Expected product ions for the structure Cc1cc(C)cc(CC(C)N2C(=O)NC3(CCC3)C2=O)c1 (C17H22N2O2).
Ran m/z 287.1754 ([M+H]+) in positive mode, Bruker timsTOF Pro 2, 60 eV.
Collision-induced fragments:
119.0860 100
117.0704 16
115.0546 7
105.0698 7
104.0624 12
103.0547 11
91.0547 52
77.0392 10
CCS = 165.1
